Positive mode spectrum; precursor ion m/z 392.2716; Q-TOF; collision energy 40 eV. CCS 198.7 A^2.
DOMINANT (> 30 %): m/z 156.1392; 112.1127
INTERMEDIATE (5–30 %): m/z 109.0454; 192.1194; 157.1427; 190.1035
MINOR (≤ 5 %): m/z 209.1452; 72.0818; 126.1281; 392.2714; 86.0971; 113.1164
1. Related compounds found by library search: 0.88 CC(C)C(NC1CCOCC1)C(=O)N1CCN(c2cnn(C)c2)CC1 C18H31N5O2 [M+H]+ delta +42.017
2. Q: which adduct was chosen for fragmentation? [M+H]+
3. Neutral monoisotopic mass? 391.2635
4. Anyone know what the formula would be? C22H34FN3O2
5. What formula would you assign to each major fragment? 209.1452 C12H18FN2+, 192.1194 C12H15FN+, 190.1035 C12H13FN+, 156.1392 C9H18NO+, 112.1127 C7H14N+, 109.0454 C7H6F+, 72.0818 C4H10N+
6. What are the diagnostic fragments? 109.0454 = fluorobenzyl; 72.0818 = valine immonium
7. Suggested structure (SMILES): CC(C)C(NC1CCOCC1)C(=O)NC1CCN(Cc2ccc(F)cc2)CC1
